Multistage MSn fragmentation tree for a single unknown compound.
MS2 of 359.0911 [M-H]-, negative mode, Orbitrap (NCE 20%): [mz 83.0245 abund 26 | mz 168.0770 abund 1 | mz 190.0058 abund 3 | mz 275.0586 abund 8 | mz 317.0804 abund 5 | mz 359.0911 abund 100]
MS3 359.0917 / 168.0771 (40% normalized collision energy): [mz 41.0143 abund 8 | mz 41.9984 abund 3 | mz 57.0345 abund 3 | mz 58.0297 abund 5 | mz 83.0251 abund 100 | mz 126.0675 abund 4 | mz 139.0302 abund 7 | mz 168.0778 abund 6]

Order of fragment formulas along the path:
C17H16ClN4O3-, minus C10H6ClNO gives C7H10N3O2-
Formula	C17H17ClN4O3
Smiles	Cc1nc(C2CN(C(=O)Cc3c[nH]c4ccc(Cl)cc34)CCO2)no1
